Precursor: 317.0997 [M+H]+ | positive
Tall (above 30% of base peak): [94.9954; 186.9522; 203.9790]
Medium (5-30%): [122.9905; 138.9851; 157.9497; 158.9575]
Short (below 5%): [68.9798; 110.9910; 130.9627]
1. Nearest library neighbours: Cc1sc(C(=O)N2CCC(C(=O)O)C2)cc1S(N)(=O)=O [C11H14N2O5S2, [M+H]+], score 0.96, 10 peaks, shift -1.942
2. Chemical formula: C13H20N2O3S2
3. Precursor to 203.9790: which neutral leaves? C7H15N
4. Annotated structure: Cc1sc(C(=O)N(CC(C)C)C2CC2)cc1S(N)(=O)=O
5. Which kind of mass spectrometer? Bruker timsTOF Pro 2
6. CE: 40 eV
7. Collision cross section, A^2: 172.4
